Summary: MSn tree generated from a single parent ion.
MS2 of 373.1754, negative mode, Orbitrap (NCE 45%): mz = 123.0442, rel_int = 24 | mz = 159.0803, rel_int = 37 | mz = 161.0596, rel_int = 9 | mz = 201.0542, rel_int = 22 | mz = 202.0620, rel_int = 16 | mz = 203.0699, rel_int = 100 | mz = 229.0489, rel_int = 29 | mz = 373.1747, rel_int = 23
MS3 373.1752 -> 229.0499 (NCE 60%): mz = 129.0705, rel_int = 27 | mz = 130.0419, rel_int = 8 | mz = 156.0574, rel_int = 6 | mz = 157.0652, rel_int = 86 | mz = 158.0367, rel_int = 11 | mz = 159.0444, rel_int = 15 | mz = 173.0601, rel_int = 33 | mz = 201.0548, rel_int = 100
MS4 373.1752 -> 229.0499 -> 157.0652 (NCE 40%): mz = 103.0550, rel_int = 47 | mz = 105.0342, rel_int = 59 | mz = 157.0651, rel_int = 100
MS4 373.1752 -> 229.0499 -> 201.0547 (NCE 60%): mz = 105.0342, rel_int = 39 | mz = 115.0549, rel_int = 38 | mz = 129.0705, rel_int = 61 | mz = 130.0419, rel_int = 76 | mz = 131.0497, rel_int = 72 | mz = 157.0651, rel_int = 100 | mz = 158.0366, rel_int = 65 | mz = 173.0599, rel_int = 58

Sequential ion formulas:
C20H25N2O5- -(C7H16N2O)-> C13H9O4- -(C2O3)-> C11H9O-
C20H25N2O5- -(C7H16N2O)-> C13H9O4- -(CO)-> C12H9O3-
ADDUCT	[M-H]-
FORMULA	C20H26N2O5
SMILES	C(=O)(Cc1c(C)c2ccc(O)c(C)c2oc1=O)NCCCN1CCOCC1
